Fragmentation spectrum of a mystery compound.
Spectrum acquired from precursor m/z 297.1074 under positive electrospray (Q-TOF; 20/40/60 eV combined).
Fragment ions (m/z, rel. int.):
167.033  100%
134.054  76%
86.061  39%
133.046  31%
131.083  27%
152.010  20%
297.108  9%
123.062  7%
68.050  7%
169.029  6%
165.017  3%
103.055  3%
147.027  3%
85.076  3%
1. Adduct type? [M+H]+
2. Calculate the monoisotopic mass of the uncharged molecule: 296.0995
3. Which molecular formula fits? C14H17FN2O2S
4. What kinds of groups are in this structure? amide; alcohol; secondary amine; thioether; benzene ring; pyrrolidine; aryl fluoride
5. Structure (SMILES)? O=C(NC1CCSc2c(F)cccc21)C1CC(O)CN1
